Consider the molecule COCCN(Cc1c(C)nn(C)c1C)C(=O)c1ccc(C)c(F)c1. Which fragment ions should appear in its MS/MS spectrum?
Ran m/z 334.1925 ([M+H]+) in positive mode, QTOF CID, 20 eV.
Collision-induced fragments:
123.0613:70 123.0923:999 137.0404:673[C8H6FO+] 192.0831:25[C11H11FNO+] 224.1090:282[C12H15FNO2+] 334.1930:414[C18H25FN3O2+]
CCS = 183.6
